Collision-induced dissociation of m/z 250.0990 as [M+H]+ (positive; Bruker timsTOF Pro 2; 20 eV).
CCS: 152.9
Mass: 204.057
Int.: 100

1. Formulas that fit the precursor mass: C14H16ClNO (-1.3 ppm), C12H12FN3O2 (+1.5 ppm), C9H16ClF4N (+3.9 ppm), C11H17ClFNO2 (-5.9 ppm), C6H14F3N3O4 (-7.7 ppm); 14 CHNOPSFCl formulas within 10 ppm
2. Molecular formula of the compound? C12H12FN3O2
3. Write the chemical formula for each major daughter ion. 204.057 C10H7FN3O+
4. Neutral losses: C2H6O (ethanol) to 204.057
5. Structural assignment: C(C)OC(=O)c1ncn(-c2ccccc2F)c1N
